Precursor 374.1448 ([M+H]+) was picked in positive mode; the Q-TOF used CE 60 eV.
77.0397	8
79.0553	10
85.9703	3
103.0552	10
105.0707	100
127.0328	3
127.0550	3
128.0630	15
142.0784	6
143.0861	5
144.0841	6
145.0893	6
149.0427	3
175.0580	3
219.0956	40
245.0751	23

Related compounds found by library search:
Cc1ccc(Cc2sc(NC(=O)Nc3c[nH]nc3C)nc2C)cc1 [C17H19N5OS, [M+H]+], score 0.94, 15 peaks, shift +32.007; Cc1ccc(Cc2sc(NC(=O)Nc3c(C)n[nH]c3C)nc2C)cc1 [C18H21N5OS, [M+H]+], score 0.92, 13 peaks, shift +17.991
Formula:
C18H20FN5OS
Precursor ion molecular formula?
C18H21FN5OS+
Output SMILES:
Cc1cccc(Cc2sc(NC(=O)Nc3cnn(CCF)c3)nc2C)c1
